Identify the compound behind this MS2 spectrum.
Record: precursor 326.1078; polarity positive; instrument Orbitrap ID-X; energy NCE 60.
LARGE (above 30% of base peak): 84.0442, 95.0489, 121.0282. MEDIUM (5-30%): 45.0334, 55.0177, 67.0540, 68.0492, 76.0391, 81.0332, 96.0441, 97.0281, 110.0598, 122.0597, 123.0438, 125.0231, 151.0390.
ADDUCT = [M+H]+
NEUTRAL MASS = 325.1009
PRECURSOR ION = C11H20NO10+
FRAGMENTS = 84.0442 C4H6NO+; 81.0332 C5H5O+; 76.0391 C2H6NO2+; 68.0492 C4H6N+; 55.0177 C3H3O+
FORMULA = C11H19NO10
RDBE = 3
CLASS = Organic oxygen compounds > Organooxygen compounds > Carbohydrates and carbohydrate conjugates
NP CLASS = Carbohydrates; Aminosugars and aminoglycosides; Aminosugars
GROUPS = carboxylic acid, amide, alcohol
SMILES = O=C(CO)NC1C(O)CC(O)(C(=O)O)OC1C(O)C(O)CO
NAME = 3,5-Dideoxy-5-((Hydroxyacetyl)amino)-D-glycero-D-galacto-2-nonulosonic Acid
REPORTED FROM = Homo sapiens
